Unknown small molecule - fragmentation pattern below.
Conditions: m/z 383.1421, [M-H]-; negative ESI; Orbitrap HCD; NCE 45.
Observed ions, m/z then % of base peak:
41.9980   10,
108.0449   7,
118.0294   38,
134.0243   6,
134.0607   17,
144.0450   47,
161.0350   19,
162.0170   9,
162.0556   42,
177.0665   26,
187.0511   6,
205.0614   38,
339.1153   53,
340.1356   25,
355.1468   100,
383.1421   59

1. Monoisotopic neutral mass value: 384.1485
2. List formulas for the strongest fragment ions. 355.1468 C20H20FN2O3-, 339.1153 C19H16FN2O3-, 144.0450 C9H6NO-
3. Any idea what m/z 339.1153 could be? C19H16FN2O3-
4. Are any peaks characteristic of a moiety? 41.9980 = cyanate
5. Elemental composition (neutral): C21H21FN2O4
6. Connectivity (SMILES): CC1Oc2c(cccc2C(=O)NC2(c3ccc(F)cc3)CCOCC2)NC1=O
